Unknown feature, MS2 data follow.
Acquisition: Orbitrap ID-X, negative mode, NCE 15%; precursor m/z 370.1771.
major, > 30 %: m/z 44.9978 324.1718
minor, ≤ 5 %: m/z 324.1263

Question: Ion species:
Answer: [M+HCOO]-
Question: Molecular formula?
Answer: C19H23N3O2
Question: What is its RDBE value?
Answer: 10
Question: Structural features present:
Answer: amide, phenol, benzene ring, piperidine, imidazole
Question: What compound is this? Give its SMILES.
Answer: Cc1ccc(O)cc1C(=O)N1CCCC2c3ncn(C)c3CCC21
